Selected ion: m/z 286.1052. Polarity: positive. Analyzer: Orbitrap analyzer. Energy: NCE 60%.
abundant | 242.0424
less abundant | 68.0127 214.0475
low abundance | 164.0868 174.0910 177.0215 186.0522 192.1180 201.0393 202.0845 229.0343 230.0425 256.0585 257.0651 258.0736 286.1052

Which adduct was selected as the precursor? [M+Na]+. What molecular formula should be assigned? C14H17NO4. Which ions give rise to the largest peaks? 258.0736 C12H13NNaO4+, 256.0585 C12H11NNaO4+, 230.0425 C10H9NNaO4+, 214.0475 C10H9NNaO3+, 201.0393 C9H8NNaO3+, 174.0910 C11H12NO+, 68.0127 C3H2NO+. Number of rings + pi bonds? 7. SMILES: CC(C)(C)OC(=O)N1Cc2ccccc2C1C(=O)O.
